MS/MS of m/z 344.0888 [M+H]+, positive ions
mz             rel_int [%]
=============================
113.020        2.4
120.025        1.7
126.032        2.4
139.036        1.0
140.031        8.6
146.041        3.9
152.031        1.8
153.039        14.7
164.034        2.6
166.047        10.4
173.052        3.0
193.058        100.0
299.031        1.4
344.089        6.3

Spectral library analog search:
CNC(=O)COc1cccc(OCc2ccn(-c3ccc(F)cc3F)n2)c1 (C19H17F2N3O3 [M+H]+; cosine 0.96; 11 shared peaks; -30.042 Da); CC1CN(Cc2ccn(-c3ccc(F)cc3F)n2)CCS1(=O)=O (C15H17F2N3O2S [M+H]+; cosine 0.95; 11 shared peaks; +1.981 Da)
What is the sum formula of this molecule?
C14H15F2N3O3S
What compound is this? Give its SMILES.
CN(C)C(=O)CS(=O)(=O)Cc1ccn(-c2ccc(F)cc2F)n1
MS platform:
Bruker timsTOF Pro 2
Collision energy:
stepped 20/40/60 eV
CCS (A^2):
170.9
